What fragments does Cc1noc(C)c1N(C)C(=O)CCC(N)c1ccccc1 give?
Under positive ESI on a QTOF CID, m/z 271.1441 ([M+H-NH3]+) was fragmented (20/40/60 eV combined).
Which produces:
**> 30 %** 86.0600,91.0544,115.0547,117.0703,188.1077
**5–30 %** 230.1183,271.1446
**≤ 5 %** 127.0547,145.0656,153.0668,171.0811,186.1286
